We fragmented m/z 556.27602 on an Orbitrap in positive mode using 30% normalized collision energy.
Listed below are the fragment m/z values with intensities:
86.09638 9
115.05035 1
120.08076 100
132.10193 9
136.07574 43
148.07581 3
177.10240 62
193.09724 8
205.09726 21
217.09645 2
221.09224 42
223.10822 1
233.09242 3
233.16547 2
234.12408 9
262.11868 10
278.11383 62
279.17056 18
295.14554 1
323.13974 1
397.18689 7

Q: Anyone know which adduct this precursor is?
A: [M+H]+
Q: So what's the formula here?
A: C28H37N5O7
Q: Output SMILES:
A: CC(C)CC(NC(=O)C(Cc1ccccc1)NC(=O)CNC(=O)CNC(=O)C(N)Cc1ccc(O)cc1)C(=O)O
Q: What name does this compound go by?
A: Leu-enkephalin
